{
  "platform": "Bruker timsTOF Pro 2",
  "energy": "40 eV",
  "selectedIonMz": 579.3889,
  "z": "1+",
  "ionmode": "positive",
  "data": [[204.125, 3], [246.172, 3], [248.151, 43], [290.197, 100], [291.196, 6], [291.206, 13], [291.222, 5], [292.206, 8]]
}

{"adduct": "[2M+H]+", "formula": "C15H23N5O", "fragments": "290.197 C15H24N5O+, 248.151 C12H18N5O+", "smiles": "CC1CN(c2nnc(-c3ccc[nH]3)n2C(C)C)CCCO1"}
